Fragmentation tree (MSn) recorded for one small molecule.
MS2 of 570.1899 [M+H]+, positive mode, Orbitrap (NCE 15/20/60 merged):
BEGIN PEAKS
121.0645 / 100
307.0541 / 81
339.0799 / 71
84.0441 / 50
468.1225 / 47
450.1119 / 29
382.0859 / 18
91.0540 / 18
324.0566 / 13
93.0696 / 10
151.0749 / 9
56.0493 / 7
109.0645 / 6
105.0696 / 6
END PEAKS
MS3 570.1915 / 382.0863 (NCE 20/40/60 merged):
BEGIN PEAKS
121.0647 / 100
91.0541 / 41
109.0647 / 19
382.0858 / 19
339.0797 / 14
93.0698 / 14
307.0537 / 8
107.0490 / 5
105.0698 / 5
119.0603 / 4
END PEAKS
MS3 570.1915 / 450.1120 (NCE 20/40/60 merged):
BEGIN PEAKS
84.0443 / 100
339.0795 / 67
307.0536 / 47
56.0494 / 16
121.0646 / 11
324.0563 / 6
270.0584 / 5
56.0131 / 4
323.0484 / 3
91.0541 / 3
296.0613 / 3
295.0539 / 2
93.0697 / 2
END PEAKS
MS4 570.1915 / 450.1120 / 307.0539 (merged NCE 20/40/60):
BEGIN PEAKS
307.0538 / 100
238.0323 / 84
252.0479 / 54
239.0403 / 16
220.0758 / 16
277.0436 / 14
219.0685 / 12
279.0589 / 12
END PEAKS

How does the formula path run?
C28H32N3O8S+, minus C5H12O3 gives C23H20N3O5S+
{"formula": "C28H31N3O8S", "name": "Firsocostat", "smiles": "COc1ccccc1C(Cn1c(=O)n(C(C)(C)C(=O)O)c(=O)c2c(C)c(-c3ncco3)sc21)OC1CCOCC1"}
